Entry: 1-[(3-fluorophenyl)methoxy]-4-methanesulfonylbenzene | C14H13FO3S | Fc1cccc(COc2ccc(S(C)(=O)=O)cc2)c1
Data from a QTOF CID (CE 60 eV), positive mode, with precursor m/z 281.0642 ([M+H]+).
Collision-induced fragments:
S (> 30 %):
83.030	109.045 [C7H6F+]
M (5–30 %):
89.039	152.063
W (≤ 5 %):
146.053
